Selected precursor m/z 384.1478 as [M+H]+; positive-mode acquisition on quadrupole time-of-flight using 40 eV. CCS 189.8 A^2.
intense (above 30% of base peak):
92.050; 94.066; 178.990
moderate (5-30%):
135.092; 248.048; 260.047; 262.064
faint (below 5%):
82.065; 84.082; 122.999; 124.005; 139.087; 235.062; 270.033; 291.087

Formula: C21H22ClN3O2
Groups: amide; tertiary amine; benzene ring; pyridine; pyrrolidine; furan; aryl chloride
Smiles: CN(Cc1cccnc1)CC1CCN(C(=O)c2cc3cc(Cl)ccc3o2)C1
